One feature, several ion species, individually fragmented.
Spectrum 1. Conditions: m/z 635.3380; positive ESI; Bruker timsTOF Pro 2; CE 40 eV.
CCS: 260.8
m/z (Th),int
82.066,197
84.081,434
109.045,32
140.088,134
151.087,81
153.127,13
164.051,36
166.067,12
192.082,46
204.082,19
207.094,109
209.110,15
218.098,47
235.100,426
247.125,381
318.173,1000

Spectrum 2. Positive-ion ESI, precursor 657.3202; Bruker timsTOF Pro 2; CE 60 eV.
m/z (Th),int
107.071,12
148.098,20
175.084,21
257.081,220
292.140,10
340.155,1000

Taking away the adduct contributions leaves 317.1654 from 635.3380 as [2M+H]+, 317.1655 from 657.3202 as [2M+Na]+.
Question: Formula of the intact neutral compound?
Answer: C16H20FN5O
Question: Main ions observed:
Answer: from the [2M+Na]+ precursor, 340.155 C16H20FN5NaO+, 257.081 C11H11FN4NaO+
Question: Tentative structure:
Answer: CN(Cc1ccccc1F)C(=O)c1cn(C2CCNCC2)nn1
